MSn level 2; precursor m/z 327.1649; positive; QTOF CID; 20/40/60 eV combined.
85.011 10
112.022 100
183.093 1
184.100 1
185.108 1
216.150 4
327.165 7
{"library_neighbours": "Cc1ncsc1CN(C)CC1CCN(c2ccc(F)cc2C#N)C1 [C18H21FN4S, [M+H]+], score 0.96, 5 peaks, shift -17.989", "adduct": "[M+H]+", "candidate_formulas": "C15H29ClFO2P (-0.5 ppm), C18H22N4S (+3.4 ppm), C17H26O4S (+7.5 ppm), C15H28F2OS2 (+8.2 ppm); 37 CHNOPSFCl formulas within 10 ppm", "formula": "C18H22N4S", "smiles": "Cc1ncsc1CN(C)CC1CCN(c2ccc(C#N)cc2)C1"}
